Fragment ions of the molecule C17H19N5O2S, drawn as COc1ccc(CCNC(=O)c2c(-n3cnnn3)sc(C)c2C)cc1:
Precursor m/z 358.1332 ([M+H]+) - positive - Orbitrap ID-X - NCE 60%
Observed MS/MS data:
ProductMz|INTENSITY (%)
79.0541|34
103.0540|26
105.0697|91
126.0370|28
135.0802|100
151.0322|16
153.0479|25
179.0273|72
